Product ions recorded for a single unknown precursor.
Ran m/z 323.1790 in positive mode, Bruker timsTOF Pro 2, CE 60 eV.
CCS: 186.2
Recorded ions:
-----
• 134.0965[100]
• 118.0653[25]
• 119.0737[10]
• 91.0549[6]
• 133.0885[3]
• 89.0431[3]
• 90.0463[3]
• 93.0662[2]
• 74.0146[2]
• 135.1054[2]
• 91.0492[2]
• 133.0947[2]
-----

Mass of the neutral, [M+H-H2O]+ basis: 323.1790 + 17.0033 = 340.1823 Da
Taking C17H28N2O3S from the 40 candidates at 10 ppm (+0.7 ppm error, RDBE 5).
Assign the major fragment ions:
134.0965 C9H12N+, loss of C8H15NO2S
133.0885 C9H11N+, loss of C8H16NO2S
91.0549 C7H7+, loss of C10H20N2O2S; benzyl/tropylium
Portions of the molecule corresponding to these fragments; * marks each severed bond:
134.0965 *c1ccc(CNC(*)C)cc1
133.0885 *c1ccc(CNC(*)C)cc1
91.0549 *Cc1ccc(*)cc1
Assigned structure CC(NCc1ccc(S(=O)(=O)N(C)C)cc1)C1(O)CCCCC1; molecular formula C17H28N2O3S.
